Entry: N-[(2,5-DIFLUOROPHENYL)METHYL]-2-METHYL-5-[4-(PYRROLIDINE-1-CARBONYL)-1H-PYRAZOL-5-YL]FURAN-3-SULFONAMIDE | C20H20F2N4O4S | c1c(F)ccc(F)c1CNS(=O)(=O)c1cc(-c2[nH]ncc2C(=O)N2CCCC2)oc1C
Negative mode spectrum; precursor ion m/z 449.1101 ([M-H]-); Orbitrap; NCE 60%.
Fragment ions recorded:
"63.9619","33"  "64.9697","45"  "93.0140","4"  "113.0203","100"  "157.0097","2"  "164.0821","12"  "172.0271","15"  "187.9978","4"  "202.0977","14"  "206.0082","12"  "214.0979","3"  "242.0929","10"  "244.1082","8"
